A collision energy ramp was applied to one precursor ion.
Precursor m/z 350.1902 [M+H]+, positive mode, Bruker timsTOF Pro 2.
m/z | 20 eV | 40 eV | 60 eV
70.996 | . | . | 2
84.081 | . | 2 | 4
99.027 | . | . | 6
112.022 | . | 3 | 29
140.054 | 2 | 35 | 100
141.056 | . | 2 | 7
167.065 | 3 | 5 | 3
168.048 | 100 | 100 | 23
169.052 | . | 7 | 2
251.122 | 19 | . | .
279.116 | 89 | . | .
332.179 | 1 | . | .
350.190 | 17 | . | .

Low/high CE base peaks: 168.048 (C8H10NOS+) / 140.054 (C7H10NS+).
{"formula": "C18H27N3O2S", "smiles": "Cc1nc(CCCC(=O)NC2(C(=O)NCC3CC3)CCCC2)cs1"}
